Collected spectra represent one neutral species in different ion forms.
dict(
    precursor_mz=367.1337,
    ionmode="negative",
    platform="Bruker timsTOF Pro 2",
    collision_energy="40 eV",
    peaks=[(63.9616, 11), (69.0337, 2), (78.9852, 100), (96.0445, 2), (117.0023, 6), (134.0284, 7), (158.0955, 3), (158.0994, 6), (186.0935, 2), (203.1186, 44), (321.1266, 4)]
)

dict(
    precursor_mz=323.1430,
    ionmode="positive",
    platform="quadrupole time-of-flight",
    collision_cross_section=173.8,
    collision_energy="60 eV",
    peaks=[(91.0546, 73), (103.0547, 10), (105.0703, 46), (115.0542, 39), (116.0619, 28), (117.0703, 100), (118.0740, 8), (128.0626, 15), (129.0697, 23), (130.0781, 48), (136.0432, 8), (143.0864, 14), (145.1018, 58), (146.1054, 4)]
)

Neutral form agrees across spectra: 322.1355 from 367.1337 as [M+HCOO]-, 322.1357 from 323.1430 as [M+H]+.
FORMULA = C16H22N2O3S
FRAGMENTS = from the [M+H]+ precursor, 145.1018 C11H13+; 130.0781 C10H10+; 117.0703 C9H9+; 105.0703 C8H9+; 91.0546 C7H7+
SMILES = O=C(NC1CCS(=O)(=O)C1)NC1CCCCc2ccccc21
